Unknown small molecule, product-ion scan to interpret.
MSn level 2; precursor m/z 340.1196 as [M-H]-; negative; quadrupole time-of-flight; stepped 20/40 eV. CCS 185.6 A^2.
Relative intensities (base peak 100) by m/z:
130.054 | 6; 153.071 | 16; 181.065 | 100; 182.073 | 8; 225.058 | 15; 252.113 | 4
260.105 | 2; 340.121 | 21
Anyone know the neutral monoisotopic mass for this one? 341.1263
m/z 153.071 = C12H9-
From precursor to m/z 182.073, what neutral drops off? C6H8NO4
So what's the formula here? C19H19NO5
Ring/double-bond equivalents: 11
What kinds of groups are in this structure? amide; alcohol; benzene ring; piperidine; furan
Tentative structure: Cc1c(C(=O)N2CC(O)C(O)C(O)C2)oc2c1ccc1ccccc12
